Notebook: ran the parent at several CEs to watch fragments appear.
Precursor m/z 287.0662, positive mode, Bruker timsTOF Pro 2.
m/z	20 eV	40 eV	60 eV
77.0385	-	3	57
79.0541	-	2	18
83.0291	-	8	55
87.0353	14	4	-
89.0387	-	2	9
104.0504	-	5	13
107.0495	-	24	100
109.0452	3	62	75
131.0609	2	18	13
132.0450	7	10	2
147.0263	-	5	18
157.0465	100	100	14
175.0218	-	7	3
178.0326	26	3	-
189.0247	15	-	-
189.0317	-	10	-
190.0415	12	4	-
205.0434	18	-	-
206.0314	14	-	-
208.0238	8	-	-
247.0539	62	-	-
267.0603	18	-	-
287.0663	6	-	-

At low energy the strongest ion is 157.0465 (C8H7F2O+), but at high energy 107.0495 (C7H7O+) outgrows it.
Q: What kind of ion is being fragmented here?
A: [M+H]+
Q: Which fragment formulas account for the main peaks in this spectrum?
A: 267.0603 C12H12FN2O2S+; 247.0539 C12H11N2O2S+; 206.0314 C10H7FN2S+; 205.0434 C10H9N2OS+; 157.0465 C8H7F2O+; 109.0452 C7H6F+; 107.0495 C7H7O+; 79.0541 C6H7+
Q: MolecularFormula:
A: C12H12F2N2O2S
Q: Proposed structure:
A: Cc1nnc(CSCc2cccc(OC(F)F)c2)o1
Q: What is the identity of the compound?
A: 2-[({[3-(difluoromethoxy)phenyl]methyl}sulfanyl)methyl]-5-methyl-1,3,4-oxadiazole
